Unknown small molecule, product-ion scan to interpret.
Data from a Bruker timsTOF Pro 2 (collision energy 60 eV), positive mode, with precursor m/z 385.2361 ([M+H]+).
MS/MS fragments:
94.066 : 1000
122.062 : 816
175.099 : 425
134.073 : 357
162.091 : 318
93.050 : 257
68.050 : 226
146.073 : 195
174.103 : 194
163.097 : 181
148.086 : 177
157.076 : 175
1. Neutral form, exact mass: 384.2274
2. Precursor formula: C20H29N6O2+
3. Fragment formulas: 175.099 C9H11N4+; 174.103 C10H12N3+; 162.091 C10H12NO+; 146.073 C8H8N3+; 134.073 C7H8N3+; 122.062 C7H8NO+; 94.066 C6H8N+; 68.050 C4H6N+
4. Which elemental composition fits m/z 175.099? C9H11N4+
5. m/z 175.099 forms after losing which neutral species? C11H18N2O2
6. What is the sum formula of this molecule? C20H28N6O2
7. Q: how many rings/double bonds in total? 10
8. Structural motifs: amide, secondary amine, aniline nitrogen, pyrrolidine, pyrimidine
9. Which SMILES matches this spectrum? Cc1c(C)nc(C(=O)N(C)C)nc1N1CCC(NCc2cc(C3CC3)no2)C1
